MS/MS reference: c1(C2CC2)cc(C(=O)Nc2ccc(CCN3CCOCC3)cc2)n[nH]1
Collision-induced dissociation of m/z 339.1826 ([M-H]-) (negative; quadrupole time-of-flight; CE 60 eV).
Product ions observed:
mz 64.0077; ab 4; annotation C3N2-
mz 65.0150; ab 79; annotation C3HN2-
mz 66.0354; ab 22; annotation C4H4N-
mz 107.0625; ab 100; annotation C6H7N2-
mz 129.0589; ab 29; annotation C9H7N-
mz 205.1342; ab 6; annotation C12H17N2O-
Collision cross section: 202.2
